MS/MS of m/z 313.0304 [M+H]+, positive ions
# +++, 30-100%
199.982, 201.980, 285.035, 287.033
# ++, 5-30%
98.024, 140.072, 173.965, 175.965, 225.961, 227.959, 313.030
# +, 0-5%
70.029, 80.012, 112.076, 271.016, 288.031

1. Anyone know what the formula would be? C11H13BrN4O2
2. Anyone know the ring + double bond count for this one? 7
3. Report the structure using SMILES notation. C1(=O)C(Nc2ncc(Br)cn2)CC(=O)N1C(C)C
4. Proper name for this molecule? 3-[(5-bromopyrimidin-2-yl)amino]-1-(propan-2-yl)pyrrolidine-2,5-dione
5. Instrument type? Bruker timsTOF Pro 2
6. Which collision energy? 20 eV
7. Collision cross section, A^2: 161.7
